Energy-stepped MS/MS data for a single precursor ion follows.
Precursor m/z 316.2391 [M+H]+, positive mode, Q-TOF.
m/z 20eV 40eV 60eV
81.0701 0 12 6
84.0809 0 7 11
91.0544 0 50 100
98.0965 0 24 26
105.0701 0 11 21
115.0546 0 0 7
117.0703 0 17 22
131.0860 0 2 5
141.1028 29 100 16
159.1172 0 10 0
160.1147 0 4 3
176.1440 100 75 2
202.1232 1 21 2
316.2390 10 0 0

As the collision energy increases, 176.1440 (C12H18N+) gives way to 91.0544 (C7H7+) as the dominant ion.
fragments: 202.1232 C13H16NO+; 176.1440 C12H18N+; 141.1028 C7H13N2O+; 117.0703 C9H9+; 105.0701 C8H9+; 98.0965 C6H12N+; 91.0544 C7H7+; 84.0809 C5H10N+
formula: C19H29N3O
smiles: CC1(c2ccccc2)CCCN(C(=O)NCC2CCNCC2)C1
